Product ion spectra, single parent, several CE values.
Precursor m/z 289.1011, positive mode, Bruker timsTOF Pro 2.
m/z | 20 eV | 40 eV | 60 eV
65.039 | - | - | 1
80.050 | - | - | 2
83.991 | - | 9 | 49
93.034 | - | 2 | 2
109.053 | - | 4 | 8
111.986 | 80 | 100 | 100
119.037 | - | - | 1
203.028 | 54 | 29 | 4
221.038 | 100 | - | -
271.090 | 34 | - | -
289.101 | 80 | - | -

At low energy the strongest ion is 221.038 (C10H9N2O2S+), but at high energy 111.986 (C4H2NOS+) outgrows it.
Anyone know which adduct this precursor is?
[M+H]+
Anyone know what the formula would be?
C15H16N2O2S
Molecular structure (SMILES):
O=C(Nc1ccc(OC2CCCC2)cc1)c1cscn1
